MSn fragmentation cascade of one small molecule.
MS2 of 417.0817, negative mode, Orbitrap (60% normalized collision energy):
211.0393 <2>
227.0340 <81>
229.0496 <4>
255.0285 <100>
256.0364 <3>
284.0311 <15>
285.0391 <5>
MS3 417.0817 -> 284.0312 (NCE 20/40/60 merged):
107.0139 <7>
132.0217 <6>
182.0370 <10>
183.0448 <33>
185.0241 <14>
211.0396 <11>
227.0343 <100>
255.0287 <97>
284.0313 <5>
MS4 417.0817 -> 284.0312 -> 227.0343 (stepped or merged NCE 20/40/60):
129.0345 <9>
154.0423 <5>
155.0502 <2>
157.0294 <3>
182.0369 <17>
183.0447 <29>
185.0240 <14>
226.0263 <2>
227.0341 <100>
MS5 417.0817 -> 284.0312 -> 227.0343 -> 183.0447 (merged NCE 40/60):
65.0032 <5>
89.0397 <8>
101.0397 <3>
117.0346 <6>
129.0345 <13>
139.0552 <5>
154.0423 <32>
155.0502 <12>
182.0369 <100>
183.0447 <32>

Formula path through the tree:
C20H17O10- -(C5H9O4)-> C15H8O6-
{"adduct": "[M-H]-", "formula": "C20H18O10", "class": "Flavonoid glycosides", "smiles": "O=c1c(OC2OCC(O)C(O)C2O)c(-c2ccc(O)cc2)oc2cc(O)cc(O)c12"}
